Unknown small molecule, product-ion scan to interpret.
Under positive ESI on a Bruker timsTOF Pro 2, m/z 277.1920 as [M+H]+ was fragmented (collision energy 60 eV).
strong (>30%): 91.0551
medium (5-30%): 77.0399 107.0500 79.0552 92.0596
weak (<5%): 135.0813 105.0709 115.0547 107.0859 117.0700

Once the [M+H]+ adduct is accounted for, M = 277.1920 - 1.0073 = 276.1847 Da.
9 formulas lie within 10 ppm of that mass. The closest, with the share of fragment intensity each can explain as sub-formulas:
C13H25FN2O3 -0.7 ppm, 17%
C16H24N2O2 +3.4 ppm, 100%
C11H25ClN6 +6.5 ppm, 17%
C9H21FN8O +9.0 ppm, 21%
The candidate C16H24N2O2 wins on explained fragment intensity; error +3.4 ppm, RDBE 6.
With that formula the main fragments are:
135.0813 C9H11O+, loss of C7H14N2O
115.0547 C9H7+, loss of C7H18N2O2
107.0500 C7H7O+, loss of C9H18N2O
105.0709 C8H9+, loss of C8H16N2O2
91.0551 C7H7+, loss of C9H18N2O2; benzyl/tropylium
79.0552 C6H7+, loss of C10H18N2O2
77.0399 C6H5+, loss of C10H20N2O2; phenyl
Assigned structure CCOc1ccccc1CN(C)C(=O)C1CCCC1N; molecular formula C16H24N2O2.
